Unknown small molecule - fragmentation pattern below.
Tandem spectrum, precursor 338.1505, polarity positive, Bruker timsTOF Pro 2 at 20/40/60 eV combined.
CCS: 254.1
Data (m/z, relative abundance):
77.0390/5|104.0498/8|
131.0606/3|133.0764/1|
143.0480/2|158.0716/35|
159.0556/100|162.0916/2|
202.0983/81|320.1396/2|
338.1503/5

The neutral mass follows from [M+H]+ as 338.1505 - 1.0073 = 337.1432 Da.
10 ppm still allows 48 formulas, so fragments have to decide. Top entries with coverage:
C12H19N9OS -0.3 ppm, 99%
C16H20FN3O4 -1.7 ppm, 99%
C19H19N3O3 +1.7 ppm, 100%
C14H20ClN7O +4.3 ppm, 100%
C13H20N7O2P +4.8 ppm, 100%
Fragment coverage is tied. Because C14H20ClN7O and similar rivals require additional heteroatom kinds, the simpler C19H19N3O3 is chosen (+1.7 ppm; RDBE 12).
Reading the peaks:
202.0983 C11H12N3O+, loss of C8H8O2
159.0556 C9H7N2O+, loss of C10H13NO2
158.0716 C9H8N3+, loss of C10H12O3
131.0606 C8H7N2+, loss of C11H13NO3
104.0498 C7H6N+, loss of C12H14N2O3
77.0390 C6H5+, loss of C13H15N3O3; phenyl
Fragments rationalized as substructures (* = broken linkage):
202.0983 *CCN(*)C(=O)c1nn(C)c2ccccc12
159.0556 *C(=O)c1nn(C)c2ccccc12
131.0606 *c1nn(C)c2ccccc12
77.0390 *c1ccccc1*
Correct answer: Cn1nc(C(=O)N2CCOc3ccccc3C2CO)c2ccccc21 with formula C19H19N3O3
